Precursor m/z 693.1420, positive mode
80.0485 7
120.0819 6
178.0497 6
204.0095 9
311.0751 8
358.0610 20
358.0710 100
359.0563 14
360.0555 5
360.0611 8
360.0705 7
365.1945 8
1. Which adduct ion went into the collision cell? [2M+Na]+
2. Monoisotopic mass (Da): 335.0762
3. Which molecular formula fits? C15H17N3O2S2
4. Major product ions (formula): 204.0095 C8H7NNaO2S+; 80.0485 C5H6N+
5. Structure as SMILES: N(C(=O)C(C)NC(=O)c1cccs1)c1cc(CSC)ccn1
6. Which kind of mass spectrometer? Bruker timsTOF Pro 2
7. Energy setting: 60 eV
8. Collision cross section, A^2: 248.1
